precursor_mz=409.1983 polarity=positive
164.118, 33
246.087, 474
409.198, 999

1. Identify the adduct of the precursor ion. [M+H]+
2. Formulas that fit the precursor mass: C21H24N6O3 (+0.1 ppm), C20H28F4O4 (-3.3 ppm), C20H29ClN4O3 (-4.4 ppm); 54 CHNOPSFCl formulas within 5 ppm
3. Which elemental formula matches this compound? C21H24N6O3
4. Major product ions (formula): 246.087 C12H12N3O3+, 164.118 C9H14N3+
5. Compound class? Organoheterocyclic compounds > Diazinanes > Piperazines
6. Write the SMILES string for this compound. c1(N2CCOCC2)ncnc2oc(C)c(C(=O)N3CCN(c4ccccn4)CC3)c12
7. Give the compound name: 4-{6-METHYL-5-[4-(PYRIDIN-2-YL)PIPERAZINE-1-CARBONYL]FURO[2,3-D]PYRIMIDIN-4-YL}MORPHOLINE
8. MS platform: Orbitrap ID-X
9. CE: NCE 20%
